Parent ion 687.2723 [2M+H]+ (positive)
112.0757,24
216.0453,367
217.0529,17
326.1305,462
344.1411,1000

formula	C18H18FN3O3
name	6-(2-fluorophenoxy)-N-{[(2R)-6-oxopiperidin-2-yl]methyl}pyridine-3-carboxamide
smiles	O=C1CCCC(CNC(=O)c2ccc(Oc3ccccc3F)nc2)N1
instrument	Bruker timsTOF Pro 2
collision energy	40 eV
ccs	236.7
